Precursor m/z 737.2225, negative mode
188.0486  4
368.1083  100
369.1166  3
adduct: [2M-H]-
formula: C19H19N3O3S
groups: phenol, thioether, benzene ring
smiles: Cc1c(O)ccc2c(CSc3nnc(C4CC4)n3C3CC3)cc(=O)oc12
instrument: Bruker timsTOF Pro 2
collision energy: 40 eV
ccs: 255.4
